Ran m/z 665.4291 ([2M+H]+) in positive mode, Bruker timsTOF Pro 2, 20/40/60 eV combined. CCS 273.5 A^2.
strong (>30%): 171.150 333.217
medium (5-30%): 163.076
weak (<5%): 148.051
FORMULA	C19H28N2O3
FRAGMENTS	333.217 C19H29N2O3+; 171.150 C9H19N2O+; 163.076 C10H11O2+
SMILES	C1COCCC1N1CCN(C(=O)c2ccc(C(C)C)cc2O)CC1
NAME	2-[4-(oxan-4-yl)piperazine-1-carbonyl]-5-(propan-2-yl)phenol
